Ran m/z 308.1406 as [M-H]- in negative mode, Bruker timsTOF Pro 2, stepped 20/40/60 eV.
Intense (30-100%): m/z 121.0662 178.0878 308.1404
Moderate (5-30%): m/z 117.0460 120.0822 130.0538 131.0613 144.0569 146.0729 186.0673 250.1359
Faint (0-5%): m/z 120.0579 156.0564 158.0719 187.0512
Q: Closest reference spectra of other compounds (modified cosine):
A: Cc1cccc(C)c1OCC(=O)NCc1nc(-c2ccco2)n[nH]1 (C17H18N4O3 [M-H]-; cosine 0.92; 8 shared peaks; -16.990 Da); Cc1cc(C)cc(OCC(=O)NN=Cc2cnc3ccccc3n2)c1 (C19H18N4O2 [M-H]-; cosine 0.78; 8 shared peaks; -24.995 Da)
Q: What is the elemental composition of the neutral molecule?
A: C18H19N3O2
Q: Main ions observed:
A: 178.0878 C10H12NO2-; 146.0729 C8H8N3-; 121.0662 C8H9O-
Q: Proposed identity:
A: N-[(1H-1,3-benzodiazol-2-yl)methyl]-2-(2,6-dimethylphenoxy)acetamide
Q: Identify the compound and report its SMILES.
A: Cc1cccc(C)c1OCC(=O)NCc1nc2ccccc2[nH]1
